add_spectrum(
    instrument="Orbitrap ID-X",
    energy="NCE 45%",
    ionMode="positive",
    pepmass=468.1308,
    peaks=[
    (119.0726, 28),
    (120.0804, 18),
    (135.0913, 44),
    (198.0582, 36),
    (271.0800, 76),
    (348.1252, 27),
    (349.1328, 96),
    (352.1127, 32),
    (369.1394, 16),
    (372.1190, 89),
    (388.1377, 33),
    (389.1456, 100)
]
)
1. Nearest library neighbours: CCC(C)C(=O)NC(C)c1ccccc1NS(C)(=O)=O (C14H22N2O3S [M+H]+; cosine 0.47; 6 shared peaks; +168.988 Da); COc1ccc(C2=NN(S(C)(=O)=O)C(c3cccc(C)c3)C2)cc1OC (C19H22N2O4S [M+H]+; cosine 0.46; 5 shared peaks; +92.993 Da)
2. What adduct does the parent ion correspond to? [M+H]+
3. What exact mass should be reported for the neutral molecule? 467.1239
4. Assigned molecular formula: C20H20F3N5O3S
5. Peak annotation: 389.1456 C19H18F3N5O+; 271.0800 C11H10F3N4O+; 135.0913 C8H11N2+
6. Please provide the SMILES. CN(c1cccc(CNc2nc(Nc3ccc(O)cc3)ncc2C(F)(F)F)c1)S(C)(=O)=O
